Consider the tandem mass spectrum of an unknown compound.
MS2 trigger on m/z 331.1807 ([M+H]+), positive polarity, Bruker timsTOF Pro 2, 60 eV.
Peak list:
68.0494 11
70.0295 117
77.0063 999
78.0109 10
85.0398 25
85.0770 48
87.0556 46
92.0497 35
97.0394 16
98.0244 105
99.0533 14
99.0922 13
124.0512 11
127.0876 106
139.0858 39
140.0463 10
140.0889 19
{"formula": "C14H26N4O3S", "name": "3-[2-(2-methylpropane-2-sulfinyl)ethyl]-1-{2-[3-(propan-2-yl)-1,2,4-oxadiazol-5-yl]ethyl}urea", "smiles": "CC(C)c1noc(CCNC(=O)NCCS(=O)C(C)(C)C)n1"}
